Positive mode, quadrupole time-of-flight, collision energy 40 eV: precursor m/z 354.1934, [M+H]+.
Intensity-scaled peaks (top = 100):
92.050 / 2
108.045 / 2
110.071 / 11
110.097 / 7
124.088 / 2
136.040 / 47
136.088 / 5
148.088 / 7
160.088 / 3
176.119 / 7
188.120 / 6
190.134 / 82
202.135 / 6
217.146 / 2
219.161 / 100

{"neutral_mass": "353.1852", "precursor_ion": "C19H24N5O2+", "fragments": "219.161 C12H19N4+; 190.134 C11H16N3+; 136.040 C7H6NO2+", "formula": "C19H23N5O2", "rdbe": "11", "groups": "amide, phenol, pyridine, pyrrolidine", "smiles": "Cc1cncc(C(=O)N2CC(c3nc(C4CC4)n[nH]3)C(C3CC3)C2)c1O"}
